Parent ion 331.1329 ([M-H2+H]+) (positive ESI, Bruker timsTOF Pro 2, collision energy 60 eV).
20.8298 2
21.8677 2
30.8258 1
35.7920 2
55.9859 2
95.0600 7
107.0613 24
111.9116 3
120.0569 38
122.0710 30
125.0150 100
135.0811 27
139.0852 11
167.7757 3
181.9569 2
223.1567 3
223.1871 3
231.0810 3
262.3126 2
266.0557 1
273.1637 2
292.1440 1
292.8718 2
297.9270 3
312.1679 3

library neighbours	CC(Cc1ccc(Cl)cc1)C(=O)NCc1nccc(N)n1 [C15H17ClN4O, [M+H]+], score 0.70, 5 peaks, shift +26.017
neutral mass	332.1404
candidate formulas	C17H21ClN4O (+2.7 ppm), C16H26Cl2N2O (-2.8 ppm), C14H24F4O2S (-6.1 ppm), C12H21ClF4N4 (+6.6 ppm), C18H24N2S2 (+9.6 ppm); 57 CHNOPSFCl formulas within 10 ppm
formula	C17H21ClN4O
diagnostic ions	125.0150 = chlorobenzyl
groups	amide, tertiary amine, benzene ring, imidazole, aryl chloride
smiles	CCC(NC(=O)CN1CCn2cncc2C1)c1ccc(Cl)cc1
